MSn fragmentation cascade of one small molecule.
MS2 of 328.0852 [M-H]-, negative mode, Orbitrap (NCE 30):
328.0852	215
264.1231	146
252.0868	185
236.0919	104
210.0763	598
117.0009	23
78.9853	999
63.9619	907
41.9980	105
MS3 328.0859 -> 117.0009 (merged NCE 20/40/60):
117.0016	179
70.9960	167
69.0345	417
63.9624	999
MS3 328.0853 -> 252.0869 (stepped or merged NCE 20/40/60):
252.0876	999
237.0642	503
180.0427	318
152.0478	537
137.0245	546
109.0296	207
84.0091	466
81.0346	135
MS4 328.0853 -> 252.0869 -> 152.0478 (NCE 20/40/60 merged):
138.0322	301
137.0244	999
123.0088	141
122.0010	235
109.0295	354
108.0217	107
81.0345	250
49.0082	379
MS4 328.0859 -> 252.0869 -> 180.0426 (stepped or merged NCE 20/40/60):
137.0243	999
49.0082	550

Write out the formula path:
C14H18NO6S- -(C10H13NO4)-> C4H5O2S-
MolecularFormula: C14H19NO6S. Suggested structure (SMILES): COc1cc(C(=O)NC2CCS(=O)(=O)C2)cc(OC)c1OC.
